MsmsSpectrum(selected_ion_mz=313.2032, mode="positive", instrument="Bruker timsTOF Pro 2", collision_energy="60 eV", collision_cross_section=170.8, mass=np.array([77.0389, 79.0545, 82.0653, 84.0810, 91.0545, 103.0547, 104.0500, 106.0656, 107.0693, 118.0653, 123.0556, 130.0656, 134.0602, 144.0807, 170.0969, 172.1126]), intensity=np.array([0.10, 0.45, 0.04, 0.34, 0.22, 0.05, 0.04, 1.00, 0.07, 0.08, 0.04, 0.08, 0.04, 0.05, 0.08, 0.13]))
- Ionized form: [M+H]+
- Neutral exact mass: 312.1950
- Formula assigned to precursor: C18H25N4O+
- Which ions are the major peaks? 172.1126 C12H14N+, 106.0656 C7H8N+, 91.0545 C7H7+, 84.0810 C5H10N+, 79.0545 C6H7+
- Formula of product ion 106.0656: C7H8N+
- Product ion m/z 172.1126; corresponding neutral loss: C6H11N3O
- Diagnostic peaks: 91.0545 = benzyl/tropylium, 77.0389 = phenyl
- Proposed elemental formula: C18H24N4O
- RDBE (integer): 9
- Annotated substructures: amide, tertiary amine, benzene ring, pyrrolidine, pyrazole
- Proposed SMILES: Cc1cc(C)n(CC2CCCN2C(C(N)=O)c2ccccc2)n1
- Substance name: 2-{2-[(3,5-dimethyl-1H-pyrazol-1-yl)methyl]pyrrolidin-1-yl}-2-phenylacetamide
